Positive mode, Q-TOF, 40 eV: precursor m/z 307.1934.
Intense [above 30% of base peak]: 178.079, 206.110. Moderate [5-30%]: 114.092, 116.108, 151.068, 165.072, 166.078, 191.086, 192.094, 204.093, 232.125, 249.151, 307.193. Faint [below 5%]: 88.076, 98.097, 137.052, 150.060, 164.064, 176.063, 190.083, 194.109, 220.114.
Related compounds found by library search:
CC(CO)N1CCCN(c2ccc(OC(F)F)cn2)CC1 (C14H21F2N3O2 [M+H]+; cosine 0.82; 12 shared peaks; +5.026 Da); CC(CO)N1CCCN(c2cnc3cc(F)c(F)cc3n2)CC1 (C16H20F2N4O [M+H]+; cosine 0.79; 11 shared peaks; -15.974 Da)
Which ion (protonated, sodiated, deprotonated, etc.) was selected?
[M+H]+
So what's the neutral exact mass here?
306.1856
Which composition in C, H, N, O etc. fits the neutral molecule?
C16H23FN4O
Precursor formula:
C16H24FN4O+
What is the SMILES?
CC(CO)N1CCCN(c2nc3c(F)cccc3n2C)CC1
